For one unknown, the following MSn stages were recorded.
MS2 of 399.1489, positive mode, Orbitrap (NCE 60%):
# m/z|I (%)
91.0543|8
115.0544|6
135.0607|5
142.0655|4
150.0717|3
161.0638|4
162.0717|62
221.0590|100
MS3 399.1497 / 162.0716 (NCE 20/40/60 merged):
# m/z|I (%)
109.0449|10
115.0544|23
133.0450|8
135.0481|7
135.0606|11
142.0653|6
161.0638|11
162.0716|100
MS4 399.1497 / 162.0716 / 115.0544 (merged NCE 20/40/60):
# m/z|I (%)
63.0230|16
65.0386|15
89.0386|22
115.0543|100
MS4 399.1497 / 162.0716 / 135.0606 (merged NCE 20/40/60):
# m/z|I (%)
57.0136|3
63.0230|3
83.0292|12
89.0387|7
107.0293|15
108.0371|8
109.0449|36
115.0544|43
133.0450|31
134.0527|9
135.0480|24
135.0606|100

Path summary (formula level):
C20H20F5N2O+, minus C10H11F4NO gives C10H9FN+, minus CH2FN gives C9H7+
C20H20F5N2O+, minus C10H11F4NO gives C10H9FN+, minus CHN gives C9H8F+
- How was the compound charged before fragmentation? [M+H]+
- State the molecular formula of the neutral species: C20H19F5N2O
- Enter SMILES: c1c(CNCCc2c[nH]c3cc(F)ccc23)cccc1OCC(F)(F)C(F)F
- Compound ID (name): Idalopirdine
